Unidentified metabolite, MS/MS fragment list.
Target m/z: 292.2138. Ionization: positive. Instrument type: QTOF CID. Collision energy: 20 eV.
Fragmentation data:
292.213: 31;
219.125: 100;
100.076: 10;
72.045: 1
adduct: [M+H]+
neutral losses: C4H11N (diethylamine) to 219.125
formula: C15H25N5O
smiles: CCN(CC)C(=O)N1CCCC(c2nncn2C2CC2)C1
